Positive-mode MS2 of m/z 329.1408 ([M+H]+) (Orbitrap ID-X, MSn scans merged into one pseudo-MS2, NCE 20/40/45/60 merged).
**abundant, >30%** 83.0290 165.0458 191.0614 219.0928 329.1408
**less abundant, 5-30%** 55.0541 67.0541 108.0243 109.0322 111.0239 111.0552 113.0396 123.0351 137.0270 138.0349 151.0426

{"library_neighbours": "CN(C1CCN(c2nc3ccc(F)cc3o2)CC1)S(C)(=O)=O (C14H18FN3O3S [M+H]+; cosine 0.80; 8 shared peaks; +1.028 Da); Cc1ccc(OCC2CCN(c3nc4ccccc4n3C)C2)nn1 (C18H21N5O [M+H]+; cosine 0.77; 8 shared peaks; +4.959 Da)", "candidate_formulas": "C17H17FN4O2 (-0.1 ppm), C9H19ClF2N8O (-1.0 ppm), C10H17FN10S (-2.2 ppm), C12H18ClFN8 (+2.5 ppm), C16H24O5S (-2.8 ppm); 27 CHNOPSFCl formulas within 5 ppm", "formula": "C17H17FN4O2", "fragments": "219.0928 C12H12FN2O+; 191.0614 C10H8FN2O+; 165.0458 C8H6FN2O+; 137.0270 C7H4FNO+; 111.0552 C5H7N2O+", "smiles": "C1C(COc2ccc(C)nn2)CCN1c1nc2ccc(F)cc2o1"}
